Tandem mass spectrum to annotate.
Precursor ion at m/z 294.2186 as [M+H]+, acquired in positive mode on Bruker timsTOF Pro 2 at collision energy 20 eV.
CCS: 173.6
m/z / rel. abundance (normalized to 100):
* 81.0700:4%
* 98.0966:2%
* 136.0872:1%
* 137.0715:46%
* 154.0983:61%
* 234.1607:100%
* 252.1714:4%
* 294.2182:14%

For [M+H]+ the neutral molecule weighs 294.2186 - 1.0073 = 293.2113.
Filtering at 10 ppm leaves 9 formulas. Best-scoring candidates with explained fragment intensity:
C9H27N9S +1.1 ppm, 51%
C14H32NO3P -2.2 ppm, 98%
C15H32ClNO2 -2.8 ppm, 69%
C16H27N3O2 +3.4 ppm, 100%
C11H28ClN7 +6.3 ppm, 69%
Candidate C16H27N3O2 preferred (+3.4 ppm, RDBE 5); candidates such as C14H32NO3P achieve the same coverage only with more heteroatom kinds.
Explaining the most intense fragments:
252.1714 C13H22N3O2+, loss of propene (C3H6)
234.1607 C13H20N3O+, loss of C3H8O
154.0983 C7H12N3O+, loss of C9H16O
137.0715 C7H9N2O+, loss of C9H19NO
81.0700 C6H9+, loss of C10H19N3O2
Observed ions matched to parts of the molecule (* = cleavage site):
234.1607 *C1CCC(NC(=O)c2cc(CCC)n[nH]2)CC1
154.0983 *NC(=O)c1cc(CCC)n[nH]1
137.0715 *C(=O)c1cc(CCC)n[nH]1
81.0700 *C1CCC(*)CC1
With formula C16H27N3O2, the structure that explains the spectrum is c1(C(=O)NC2CCC(OC(C)C)CC2)cc(CCC)n[nH]1.
